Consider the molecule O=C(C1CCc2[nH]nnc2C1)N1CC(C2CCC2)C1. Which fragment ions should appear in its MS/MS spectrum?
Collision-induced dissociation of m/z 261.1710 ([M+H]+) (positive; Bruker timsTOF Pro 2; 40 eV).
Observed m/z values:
#1 67.0544|11 (C5H7+)
#2 77.0388|94 (C6H5+)
#3 79.0534|46 (C6H7+)
#4 81.0695|26 (C6H9+)
#5 91.0545|67 (C7H7+)
#6 93.0709|100 (C7H9+)
#7 94.0659|80 (C6H8N+)
#8 95.0856|88 (C7H11+)
#9 110.0596|19 (C6H8NO+)
#10 110.0987|33
#11 112.1123|17 (C7H14N+)
#12 122.0610|33 (C7H8NO+)
#13 122.0728|28 (C6H8N3+)
#14 122.0841|15
#15 151.0871|15
#16 206.1557|16
Collision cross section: 168.7
